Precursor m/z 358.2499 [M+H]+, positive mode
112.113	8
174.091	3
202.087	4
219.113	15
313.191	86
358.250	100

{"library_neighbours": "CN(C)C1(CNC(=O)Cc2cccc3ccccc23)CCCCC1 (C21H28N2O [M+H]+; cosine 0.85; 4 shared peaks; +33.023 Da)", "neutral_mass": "357.2416", "formula": "C21H31N3O2", "neutral_losses": "C2H7N (dimethylamine or ethylamine) to 313.191", "smiles": "C1CCC(CNC(=O)Cc2ccc(N3CCCC3=O)cc2)(N(C)C)CC1", "instrument": "Bruker timsTOF Pro 2", "collision_energy": "20 eV", "ccs": "187.4"}
